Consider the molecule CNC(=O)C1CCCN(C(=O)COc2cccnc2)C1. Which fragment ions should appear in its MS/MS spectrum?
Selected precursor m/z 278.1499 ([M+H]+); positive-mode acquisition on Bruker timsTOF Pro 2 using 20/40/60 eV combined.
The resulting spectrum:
{mass=78.035;height=67 <C5H4N+>|mass=82.066;height=90 <C5H8N+>|mass=84.082;height=161 <C5H10N+>|mass=94.066;height=66 <C6H8N+>|mass=96.045;height=227 <C5H6NO+>|mass=96.081;height=41 <C6H10N+>|mass=108.045;height=42 <C6H6NO+>|mass=110.061;height=78 <C6H8NO+>|mass=112.076;height=185 <C6H10NO+>|mass=136.040;height=31 <C7H6NO2+>|mass=140.071;height=52 <C7H10NO2+>|mass=141.103;height=59 <C7H13N2O+>|mass=143.119;height=38 <C7H15N2O+>|mass=152.071;height=203 <C8H10NO2+>|mass=155.119;height=142 <C8H15N2O+>|mass=183.114;height=347 <C9H15N2O2+>|mass=219.114;height=44 <C12H15N2O2+>|mass=247.109;height=74 <C13H15N2O3+>|mass=260.140;height=35 <C14H18N3O2+>|mass=278.151;height=999 <C14H20N3O3+>}
CCS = 162.1
